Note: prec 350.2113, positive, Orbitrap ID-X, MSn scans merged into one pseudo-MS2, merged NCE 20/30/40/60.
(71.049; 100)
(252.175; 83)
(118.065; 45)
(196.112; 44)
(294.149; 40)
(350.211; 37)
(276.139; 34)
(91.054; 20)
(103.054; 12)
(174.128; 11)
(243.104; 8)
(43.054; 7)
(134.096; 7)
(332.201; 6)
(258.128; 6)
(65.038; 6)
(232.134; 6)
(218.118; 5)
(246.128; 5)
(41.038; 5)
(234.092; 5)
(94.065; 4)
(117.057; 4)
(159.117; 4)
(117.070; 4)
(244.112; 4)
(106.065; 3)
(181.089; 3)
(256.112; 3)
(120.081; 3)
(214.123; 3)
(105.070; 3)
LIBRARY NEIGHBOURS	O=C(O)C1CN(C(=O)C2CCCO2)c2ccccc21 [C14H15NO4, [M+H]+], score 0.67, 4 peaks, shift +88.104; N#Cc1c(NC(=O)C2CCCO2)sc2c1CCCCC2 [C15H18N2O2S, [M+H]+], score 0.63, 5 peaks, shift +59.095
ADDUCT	[M+H]+
FORMULA	C23H27NO2
RDBE	11
SMILES	O1CCCC1C(=O)N1c2ccccc2C(C)(c2ccccc2)CC1(C)C
